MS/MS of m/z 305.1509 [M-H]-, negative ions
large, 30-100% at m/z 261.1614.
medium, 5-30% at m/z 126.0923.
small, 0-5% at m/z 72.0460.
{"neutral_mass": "306.1580", "formula": "C16H22N2O4", "precursor_ion": "C16H21N2O4-", "groups": "carboxylic acid, amide, methoxy, aniline nitrogen, benzene ring, piperidine", "smiles": "COc1ccccc1N1CCC(NC(=O)C(C)C(=O)O)CC1", "instrument": "Bruker timsTOF Pro 2", "collision_energy": "20 eV", "ccs": "178.8"}
